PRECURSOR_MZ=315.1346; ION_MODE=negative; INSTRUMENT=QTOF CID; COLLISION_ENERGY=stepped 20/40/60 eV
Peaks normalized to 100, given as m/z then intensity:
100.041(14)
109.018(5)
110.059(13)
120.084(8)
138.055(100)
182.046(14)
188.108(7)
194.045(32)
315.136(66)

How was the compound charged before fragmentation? [M-H]-
What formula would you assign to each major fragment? 194.045 C9H8NO4-, 182.046 C8H8NO4-, 138.055 C7H8NO2-, 120.084 C8H10N-, 100.041 C4H6NO2-
What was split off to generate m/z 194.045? C8H11N
Molecular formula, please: C17H20N2O4
Substructure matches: carboxylic acid; amide; lactam; benzene ring
Predicted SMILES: CCc1ccccc1N1CC(C(=O)NC2(C(=O)O)CC2)CC1=O
